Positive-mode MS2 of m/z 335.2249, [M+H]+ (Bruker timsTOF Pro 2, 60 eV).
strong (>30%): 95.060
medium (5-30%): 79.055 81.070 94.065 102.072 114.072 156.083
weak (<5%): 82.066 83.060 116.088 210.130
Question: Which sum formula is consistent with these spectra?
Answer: C18H27FN4O
Question: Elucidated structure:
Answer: CN(CC1CC(F)CN1Cc1nccn1C)C(=O)C1CC=CCC1
